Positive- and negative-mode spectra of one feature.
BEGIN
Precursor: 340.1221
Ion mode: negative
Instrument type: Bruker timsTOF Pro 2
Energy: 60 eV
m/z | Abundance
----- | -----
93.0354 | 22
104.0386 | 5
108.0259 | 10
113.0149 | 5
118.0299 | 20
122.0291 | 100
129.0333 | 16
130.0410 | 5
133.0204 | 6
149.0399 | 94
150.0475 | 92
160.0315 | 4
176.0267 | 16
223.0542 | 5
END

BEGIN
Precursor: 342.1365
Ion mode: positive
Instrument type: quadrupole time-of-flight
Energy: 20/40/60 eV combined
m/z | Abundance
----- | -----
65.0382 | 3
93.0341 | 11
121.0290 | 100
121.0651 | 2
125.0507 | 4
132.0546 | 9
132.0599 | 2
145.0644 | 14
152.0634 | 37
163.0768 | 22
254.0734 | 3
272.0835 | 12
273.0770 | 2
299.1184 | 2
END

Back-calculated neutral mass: 341.1294 from 340.1221 as [M-H]-; 341.1292 from 342.1365 as [M+H]+.
MolecularFormula: C17H16FN5O2
Q: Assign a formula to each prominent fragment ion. from the [M+H]+ precursor, 163.0768 C10H11O2+; 145.0644 C10H9O+; 121.0290 C7H5O2+
Which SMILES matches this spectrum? CC(C)Oc1ccccc1C(=O)Nc1cc(-n2cnnn2)ccc1F
Name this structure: N-[2-fluoro-5-(1H-1,2,3,4-tetrazol-1-yl)phenyl]-2-(propan-2-yloxy)benzamide
